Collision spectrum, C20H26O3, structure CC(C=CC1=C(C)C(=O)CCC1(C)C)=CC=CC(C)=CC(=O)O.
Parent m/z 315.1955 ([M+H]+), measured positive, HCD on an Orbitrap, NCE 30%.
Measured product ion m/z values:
(69.0700, 99) "C5H9+"; (81.0700, 38) "C6H9+"; (95.0858, 46) "C7H11+"; (109.1014, 37) "C8H13+"; (121.0650, 44) "C8H9O+"; (121.1016, 42) "C9H13+"; (135.0811, 53) "C9H11O+"; (137.0966, 100) "C9H13O+"; (147.1173, 58) "C11H15+"; (159.0811, 82) "C11H11O+"; (199.1130, 34) "C14H15O+"; (223.1138, 46) "C16H15O+"; (227.1078, 52) "C15H15O2+"; (241.1237, 65) "C16H17O2+"; (297.1870, 37) "C20H25O2+".
